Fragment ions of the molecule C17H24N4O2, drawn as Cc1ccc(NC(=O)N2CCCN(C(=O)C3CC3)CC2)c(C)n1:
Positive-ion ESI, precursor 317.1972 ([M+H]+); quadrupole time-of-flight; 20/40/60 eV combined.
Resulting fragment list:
121.0770 8 C7H9N2+
127.0877 4 C6H11N2O+
149.0721 100 C8H9N2O+
169.1344 7 C9H17N2O+
317.1979 32 C17H25N4O2+
